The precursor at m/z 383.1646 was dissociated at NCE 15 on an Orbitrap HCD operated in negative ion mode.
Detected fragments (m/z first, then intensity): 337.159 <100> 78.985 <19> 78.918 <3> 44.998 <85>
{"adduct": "[M+HCOO]-", "formula": "C17H26N2O3S", "fragments": "337.159 C17H25N2O3S-, 78.985 CH3O2S-", "neutral_losses": "CH2O2 (formic acid from the adduct) to 337.159", "rdbe": "6", "smiles": "CC(NC(=O)CN(C1CCCCC1)S(C)(=O)=O)c1ccccc1"}
